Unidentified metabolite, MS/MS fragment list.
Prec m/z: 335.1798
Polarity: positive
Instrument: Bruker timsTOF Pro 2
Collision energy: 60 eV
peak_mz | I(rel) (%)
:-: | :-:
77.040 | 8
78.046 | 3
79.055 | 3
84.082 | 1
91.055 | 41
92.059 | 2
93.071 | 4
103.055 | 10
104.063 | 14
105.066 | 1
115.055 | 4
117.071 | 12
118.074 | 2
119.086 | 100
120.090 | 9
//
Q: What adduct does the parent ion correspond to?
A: [M+H]+
Q: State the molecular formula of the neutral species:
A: C18H26N2O2S
Q: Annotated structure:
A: CC(=O)N1CCC(NC(=O)CSCc2cc(C)cc(C)c2)CC1
